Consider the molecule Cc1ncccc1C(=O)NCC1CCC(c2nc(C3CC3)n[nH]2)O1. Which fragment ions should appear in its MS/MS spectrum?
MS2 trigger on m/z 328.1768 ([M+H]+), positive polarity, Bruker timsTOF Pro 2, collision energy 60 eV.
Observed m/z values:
92.050,1.00 = C6H6N+ | 110.072,0.03 = C5H8N3+ | 120.046,0.21 = C7H6NO+ | 148.088,0.03 = C8H10N3+ | 174.103,0.03 = C10H12N3+
CCS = 178.5
